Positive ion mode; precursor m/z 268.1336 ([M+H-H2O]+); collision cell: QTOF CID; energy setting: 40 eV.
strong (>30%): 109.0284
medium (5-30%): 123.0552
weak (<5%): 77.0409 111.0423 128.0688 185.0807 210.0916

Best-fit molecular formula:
C17H19NO3
Which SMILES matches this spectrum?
Cc1ccc(C(=O)N2CC(C)OC(c3ccccc3)C2)o1
